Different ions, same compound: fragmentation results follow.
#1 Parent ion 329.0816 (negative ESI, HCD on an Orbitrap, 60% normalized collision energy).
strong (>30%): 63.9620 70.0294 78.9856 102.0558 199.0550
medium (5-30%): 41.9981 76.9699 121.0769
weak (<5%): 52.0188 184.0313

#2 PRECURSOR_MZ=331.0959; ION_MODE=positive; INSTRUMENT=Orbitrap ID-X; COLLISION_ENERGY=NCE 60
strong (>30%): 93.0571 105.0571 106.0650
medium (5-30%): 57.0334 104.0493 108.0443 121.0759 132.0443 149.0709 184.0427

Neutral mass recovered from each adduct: 330.0889 from 329.0816 as [M-H]-; 330.0886 from 331.0959 as [M+H]+.
formula	C13H18N2O6S
fragments	from the [M-H]- precursor, 199.0550 C8H11N2O2S-, 102.0558 C4H8NO2-, 78.9856 CH3O2S-, 70.0294 C3H4NO-, 63.9620 O2S-
smiles	COC(C)(C(=O)O)C(=O)NCc1ccccc1NS(C)(=O)=O
